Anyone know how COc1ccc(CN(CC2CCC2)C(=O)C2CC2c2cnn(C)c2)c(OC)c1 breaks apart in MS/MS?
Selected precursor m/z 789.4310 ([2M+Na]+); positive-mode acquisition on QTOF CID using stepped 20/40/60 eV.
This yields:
{151.0734 / 11; 246.1621 / 13 "C14H20N3O+"; 312.1708 / 3 "C18H22N3O2+"; 347.1376 / 3 "C19H20N2NaO3+"; 406.2098 / 100 "C22H29N3NaO3+"}
